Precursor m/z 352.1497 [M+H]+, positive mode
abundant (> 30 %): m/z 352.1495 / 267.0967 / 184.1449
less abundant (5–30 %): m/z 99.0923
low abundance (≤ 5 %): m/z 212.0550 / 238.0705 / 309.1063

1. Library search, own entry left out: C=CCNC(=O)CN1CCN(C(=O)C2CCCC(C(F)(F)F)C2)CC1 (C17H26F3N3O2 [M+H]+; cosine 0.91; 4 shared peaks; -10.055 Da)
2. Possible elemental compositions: C11H22ClN7O4 (+0.7 ppm), C17H22FN3O2S (+2.1 ppm), C14H26ClF4NS (+3.9 ppm); 65 CHNOPSFCl formulas within 10 ppm
3. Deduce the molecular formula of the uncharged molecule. C17H22FN3O2S
4. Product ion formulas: 267.0967 C13H16FN2OS+; 184.1449 C9H18N3O+; 99.0923 C5H11N2+
5. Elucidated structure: C=CCNC(=O)CN1CCN(C(=O)CSc2ccc(F)cc2)CC1
6. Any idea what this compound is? 2-(4-{2-[(4-fluorophenyl)sulfanyl]acetyl}piperazin-1-yl)-N-(prop-2-en-1-yl)acetamide
7. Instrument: Bruker timsTOF Pro 2
8. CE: 20 eV
9. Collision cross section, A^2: 187.7
